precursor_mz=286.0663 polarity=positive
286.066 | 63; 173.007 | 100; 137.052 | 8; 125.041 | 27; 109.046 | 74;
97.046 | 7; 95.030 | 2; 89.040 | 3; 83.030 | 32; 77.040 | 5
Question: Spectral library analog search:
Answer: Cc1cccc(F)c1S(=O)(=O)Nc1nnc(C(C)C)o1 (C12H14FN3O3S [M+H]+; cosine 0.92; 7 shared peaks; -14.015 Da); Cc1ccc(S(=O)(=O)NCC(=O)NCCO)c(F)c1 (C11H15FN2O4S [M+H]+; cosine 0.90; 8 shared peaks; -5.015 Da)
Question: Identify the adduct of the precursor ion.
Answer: [M+H]+
Question: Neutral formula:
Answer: C11H12FN3O3S
Question: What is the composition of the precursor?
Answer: C11H13FN3O3S+
Question: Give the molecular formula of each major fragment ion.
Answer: 173.007 C7H6FO2S+, 109.046 C7H6F+, 97.046 C6H6F+
Question: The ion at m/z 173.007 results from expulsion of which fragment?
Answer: C4H7N3O
Question: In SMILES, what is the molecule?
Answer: CCc1nnc(NS(=O)(=O)c2ccc(C)cc2F)o1
Question: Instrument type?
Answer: Bruker timsTOF Pro 2
Question: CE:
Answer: stepped 20/40/60 eV
Question: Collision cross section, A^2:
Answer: 158.3
